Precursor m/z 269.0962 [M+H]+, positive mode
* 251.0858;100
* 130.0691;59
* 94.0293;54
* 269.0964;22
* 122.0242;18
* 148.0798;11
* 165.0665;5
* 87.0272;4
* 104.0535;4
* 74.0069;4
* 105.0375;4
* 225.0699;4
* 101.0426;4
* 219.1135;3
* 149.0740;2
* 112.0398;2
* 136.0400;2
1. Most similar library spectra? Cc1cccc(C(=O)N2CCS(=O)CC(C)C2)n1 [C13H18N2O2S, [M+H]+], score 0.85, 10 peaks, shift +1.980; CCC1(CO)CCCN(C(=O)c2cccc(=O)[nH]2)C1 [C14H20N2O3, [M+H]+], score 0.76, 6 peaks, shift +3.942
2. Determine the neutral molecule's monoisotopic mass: 268.0882
3. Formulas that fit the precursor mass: C12H16N2O3S (+2.8 ppm), C10H18F2N2S2 (+3.6 ppm), C10H13FN6S (-6.4 ppm); 29 CHNOPSFCl formulas within 10 ppm
4. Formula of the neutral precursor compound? C12H16N2O3S
5. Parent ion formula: C12H17N2O3S+
6. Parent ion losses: H2O (water) to 251.0858
7. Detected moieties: amide; pyridine
8. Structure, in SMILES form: CC1CN(C(=O)c2ncccc2O)CCS(=O)C1
9. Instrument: Bruker timsTOF Pro 2
10. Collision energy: stepped 20/40/60 eV
11. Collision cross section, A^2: 153.6
